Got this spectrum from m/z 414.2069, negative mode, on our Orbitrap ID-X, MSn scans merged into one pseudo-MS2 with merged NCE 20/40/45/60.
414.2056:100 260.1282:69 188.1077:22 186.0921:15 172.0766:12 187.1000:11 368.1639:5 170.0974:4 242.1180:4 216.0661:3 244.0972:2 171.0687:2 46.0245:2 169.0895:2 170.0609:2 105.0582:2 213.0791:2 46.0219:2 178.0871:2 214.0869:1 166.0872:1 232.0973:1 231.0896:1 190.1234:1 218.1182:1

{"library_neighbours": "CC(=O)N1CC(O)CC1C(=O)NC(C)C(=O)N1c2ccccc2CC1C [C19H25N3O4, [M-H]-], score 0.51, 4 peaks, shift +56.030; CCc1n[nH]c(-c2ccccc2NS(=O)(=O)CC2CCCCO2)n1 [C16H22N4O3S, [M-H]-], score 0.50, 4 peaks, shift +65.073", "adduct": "[M-H]-", "neutral_mass": "415.2147", "formula": "C27H29NO3", "fragments": "260.1282 C15H18NO3-; 188.1077 C12H14NO-; 186.0921 C12H12NO-", "smiles": "C1C2=C(C(=O)CC1(C)C)C(c1ccc(-c3ccccc3)cc1)C(C(=O)OCC)=C(C)N2", "name": "ITD-1"}
